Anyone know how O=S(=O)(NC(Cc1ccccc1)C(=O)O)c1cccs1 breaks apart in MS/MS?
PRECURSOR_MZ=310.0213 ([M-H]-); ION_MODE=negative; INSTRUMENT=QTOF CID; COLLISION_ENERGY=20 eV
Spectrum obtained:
mid [5-30%]: 82.997 [C4H3S-]
high [>30%]: 146.958 [C4H3O2S2-] 310.022 [C13H12NO4S2-] 161.969 [C4H4NO2S2-]
Collision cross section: 166.3
